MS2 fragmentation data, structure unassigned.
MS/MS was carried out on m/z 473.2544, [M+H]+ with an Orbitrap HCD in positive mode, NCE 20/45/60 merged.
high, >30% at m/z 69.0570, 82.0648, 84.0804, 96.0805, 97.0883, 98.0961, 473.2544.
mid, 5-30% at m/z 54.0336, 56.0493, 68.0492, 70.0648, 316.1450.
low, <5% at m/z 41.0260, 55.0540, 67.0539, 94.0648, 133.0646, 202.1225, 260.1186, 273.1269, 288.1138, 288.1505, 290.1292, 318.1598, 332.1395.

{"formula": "C28H32N4O3", "smiles": "C1=CCOCc2cc(ccc2OCCN2CCCC2)Nc2nccc(n2)-c2cccc(c2)COC1", "name": "Pacritinib"}
